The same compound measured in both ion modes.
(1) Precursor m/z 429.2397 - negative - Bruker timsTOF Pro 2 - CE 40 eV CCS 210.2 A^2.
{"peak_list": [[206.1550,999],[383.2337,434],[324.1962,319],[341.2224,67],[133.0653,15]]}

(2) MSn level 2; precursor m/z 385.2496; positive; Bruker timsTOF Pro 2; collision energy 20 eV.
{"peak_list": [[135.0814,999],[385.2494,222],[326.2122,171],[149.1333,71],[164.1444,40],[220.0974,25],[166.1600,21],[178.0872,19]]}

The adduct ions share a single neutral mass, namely 384.2415 from 429.2397 as [M+HCOO]-; 384.2423 from 385.2496 as [M+H]+.
{"formula": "C23H32N2O3", "fragments": "from the [M+H]+ precursor, 326.2122 C21H28NO2+, 164.1444 C11H18N+, 149.1333 C11H17+, 135.0814 C9H11O+", "smiles": "C12(CNC(=O)CC(NC(C)=O)c3ccc(OC)cc3)CC3CC(CC(C3)C1)C2"}
